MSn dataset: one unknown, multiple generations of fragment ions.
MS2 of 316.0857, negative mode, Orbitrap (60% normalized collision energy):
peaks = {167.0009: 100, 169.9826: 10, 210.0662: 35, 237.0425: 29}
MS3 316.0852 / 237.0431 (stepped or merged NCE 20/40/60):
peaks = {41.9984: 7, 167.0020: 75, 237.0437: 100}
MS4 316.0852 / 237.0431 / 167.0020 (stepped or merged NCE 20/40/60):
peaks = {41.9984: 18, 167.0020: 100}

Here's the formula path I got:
C16H15ClN3O2-, minus C5H5N gives C11H10ClN2O2-, minus C4H6O gives C7H4ClN2O-
Adduct: [M-H]-
Formula: C16H16ClN3O2
Smiles: CCCC(=O)Nc1ccc(Cl)c(NC(=O)c2ccncc2)c1
Name: N-[5-(butyrylamino)-2-chlorophenyl]isonicotinamide
